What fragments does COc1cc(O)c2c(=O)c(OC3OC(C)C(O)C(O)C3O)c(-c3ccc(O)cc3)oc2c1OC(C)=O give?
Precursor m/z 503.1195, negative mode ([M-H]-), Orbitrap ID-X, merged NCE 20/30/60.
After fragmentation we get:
peak | m/z | rel. int. | label
1 | 164.983 | 0.04 | 
2 | 165.991 | 0.06 | 
3 | 227.034 | 0.04 | 
4 | 243.029 | 0.07 | C13H7O5-
5 | 255.029 | 0.18 | 
6 | 271.024 | 0.49 | C14H7O6-
7 | 272.031 | 0.05 | C14H8O6-
8 | 299.018 | 1.00 | C15H7O7-
9 | 300.026 | 0.14 | C15H8O7-
10 | 356.051 | 0.37 | C18H12O8-
11 | 357.059 | 0.89 | C18H13O8-
12 | 503.119 | 0.10 | C24H23O12-
